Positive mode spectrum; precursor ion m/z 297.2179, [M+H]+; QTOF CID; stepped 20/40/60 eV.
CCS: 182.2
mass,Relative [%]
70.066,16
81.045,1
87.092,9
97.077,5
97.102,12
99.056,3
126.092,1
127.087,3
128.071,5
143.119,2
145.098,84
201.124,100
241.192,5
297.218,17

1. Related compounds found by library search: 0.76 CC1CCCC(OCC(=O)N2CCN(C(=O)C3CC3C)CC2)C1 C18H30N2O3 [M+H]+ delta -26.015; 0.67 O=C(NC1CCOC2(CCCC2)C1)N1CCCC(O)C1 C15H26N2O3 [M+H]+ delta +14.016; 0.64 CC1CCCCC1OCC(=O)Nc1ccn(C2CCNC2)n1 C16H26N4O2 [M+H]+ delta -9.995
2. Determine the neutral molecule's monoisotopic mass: 296.2100
3. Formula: C16H28N2O3
4. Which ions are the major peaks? 241.192 C13H25N2O2+, 201.124 C9H17N2O3+, 145.098 C6H13N2O2+, 128.071 C6H10NO2+, 97.102 C7H13+, 97.077 C5H9N2+, 87.092 C4H11N2+, 70.066 C4H8N+
5. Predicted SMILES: CCC(=O)N1CCC(NC(=O)COC2CCCC(C)C2)C1
